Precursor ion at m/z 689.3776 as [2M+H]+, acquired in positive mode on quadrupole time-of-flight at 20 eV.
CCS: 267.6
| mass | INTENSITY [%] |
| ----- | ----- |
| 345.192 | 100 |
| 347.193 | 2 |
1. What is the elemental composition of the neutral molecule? C18H24N4O3
